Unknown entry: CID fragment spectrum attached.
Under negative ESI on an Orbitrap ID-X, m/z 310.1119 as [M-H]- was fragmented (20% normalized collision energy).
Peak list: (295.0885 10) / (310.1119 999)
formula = C15H21NO4S
smiles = COc1ccc(C(=O)NS(=O)(=O)C2CCCCC2)c(C)c1
